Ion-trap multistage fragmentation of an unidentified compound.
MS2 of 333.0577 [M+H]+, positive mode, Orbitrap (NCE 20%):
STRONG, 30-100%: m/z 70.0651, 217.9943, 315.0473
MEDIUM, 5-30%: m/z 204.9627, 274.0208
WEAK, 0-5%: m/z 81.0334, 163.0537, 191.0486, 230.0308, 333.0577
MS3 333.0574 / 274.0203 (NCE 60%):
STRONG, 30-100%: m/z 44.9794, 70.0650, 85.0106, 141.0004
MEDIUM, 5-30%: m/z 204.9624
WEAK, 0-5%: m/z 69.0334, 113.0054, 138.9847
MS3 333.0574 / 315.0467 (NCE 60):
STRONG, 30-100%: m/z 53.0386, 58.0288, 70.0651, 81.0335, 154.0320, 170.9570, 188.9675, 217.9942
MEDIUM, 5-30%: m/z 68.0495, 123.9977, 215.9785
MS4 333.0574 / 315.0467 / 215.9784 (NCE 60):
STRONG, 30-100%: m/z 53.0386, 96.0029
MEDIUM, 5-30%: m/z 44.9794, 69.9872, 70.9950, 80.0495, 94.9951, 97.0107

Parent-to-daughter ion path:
C12H17N2O5S2+, minus C2H5NO gives C10H12NO4S2+
C12H17N2O5S2+, minus H2O gives C12H15N2O4S2+, minus C5H9NO gives C7H6NO3S2+
1. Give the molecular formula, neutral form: C12H16N2O5S2
2. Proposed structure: CNC(=O)C1CCCN1S(=O)(=O)c1c(C)csc1C(=O)O
